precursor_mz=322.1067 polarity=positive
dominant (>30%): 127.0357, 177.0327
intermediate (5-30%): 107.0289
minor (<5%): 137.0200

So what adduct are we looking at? [M+H]+
Neutral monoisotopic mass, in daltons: 321.0988
What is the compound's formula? C14H15F4NO3
Can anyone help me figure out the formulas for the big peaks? 177.0327 C8H5F4+; 137.0200 C8H3F2+; 127.0357 C7H5F2+; 107.0289 C7H4F+
What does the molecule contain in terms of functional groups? ester, alcohol, methoxy, tertiary amine, benzene ring, pyrrolidine, trifluoromethyl
Annotation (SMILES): COC(=O)C1CC(O)CN1Cc1cc(F)cc(C(F)(F)F)c1
What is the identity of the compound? methyl 1-{[3-fluoro-5-(trifluoromethyl)phenyl]methyl}-4-hydroxypyrrolidine-2-carboxylate
MS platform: Bruker timsTOF Pro 2
Energy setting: 60 eV
CCS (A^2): 166.5
